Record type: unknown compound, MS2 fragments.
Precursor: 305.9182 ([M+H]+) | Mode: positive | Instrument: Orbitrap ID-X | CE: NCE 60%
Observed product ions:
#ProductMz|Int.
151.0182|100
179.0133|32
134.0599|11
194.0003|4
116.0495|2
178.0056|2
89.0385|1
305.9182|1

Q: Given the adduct [M+H]+, what is the neutral mass? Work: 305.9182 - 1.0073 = 304.9109 Da.
The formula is C9H5ClINO (+1.6 ppm, RDBE 7).
Assigned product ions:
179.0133 C9H6ClNO+, loss of an iodine radical (I)
151.0182 C8H6ClN+, loss of CIO
Here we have clioquinol, C9H5ClINO, whose SMILES is Oc1c(I)cc(Cl)c2cccnc12.
Identify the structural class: Haloquinolines
